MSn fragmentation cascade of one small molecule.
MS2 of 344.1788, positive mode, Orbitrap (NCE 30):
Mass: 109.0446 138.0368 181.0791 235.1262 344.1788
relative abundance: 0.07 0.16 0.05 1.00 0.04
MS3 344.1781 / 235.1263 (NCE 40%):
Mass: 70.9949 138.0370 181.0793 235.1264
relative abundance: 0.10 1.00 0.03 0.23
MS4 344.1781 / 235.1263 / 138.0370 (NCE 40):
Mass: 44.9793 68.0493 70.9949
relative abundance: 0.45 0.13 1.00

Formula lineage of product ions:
C19H26N3OS+, minus C6H7NO gives C13H19N2S+, minus C6H11N gives C7H8NS+
{"adduct": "[M+H]+", "formula": "C19H25N3OS", "smiles": "Cc1cccc(OCC2CCCN(Cc3csc(C4CC4)n3)C2)n1"}
